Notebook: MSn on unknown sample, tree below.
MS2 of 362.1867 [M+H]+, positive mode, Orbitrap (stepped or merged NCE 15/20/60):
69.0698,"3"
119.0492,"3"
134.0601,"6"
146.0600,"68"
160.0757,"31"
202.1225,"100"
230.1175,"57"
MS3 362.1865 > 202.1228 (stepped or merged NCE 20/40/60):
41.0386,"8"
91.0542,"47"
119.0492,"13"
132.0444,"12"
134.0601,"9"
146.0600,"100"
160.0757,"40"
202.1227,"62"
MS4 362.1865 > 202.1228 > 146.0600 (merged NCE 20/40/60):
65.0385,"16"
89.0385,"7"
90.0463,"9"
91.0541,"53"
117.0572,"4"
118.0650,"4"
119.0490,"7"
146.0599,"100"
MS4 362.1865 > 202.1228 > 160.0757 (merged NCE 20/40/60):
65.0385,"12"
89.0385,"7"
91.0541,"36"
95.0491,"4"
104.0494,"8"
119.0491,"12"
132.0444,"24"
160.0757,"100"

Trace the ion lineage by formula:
C22H24N3O2+ -(C9H8N2O)-> C13H16NO+ -(C4H8)-> C9H8NO+
C22H24N3O2+ -(C9H8N2O)-> C13H16NO+ -(C3H6)-> C10H10NO+
formula: C22H23N3O2
class: Organic acids and derivatives / Carboxylic acids and derivatives
smiles: CC(C)CC(C(=O)Nc1ccc2[nH]ccc2c1)N1Cc2ccccc2C1=O
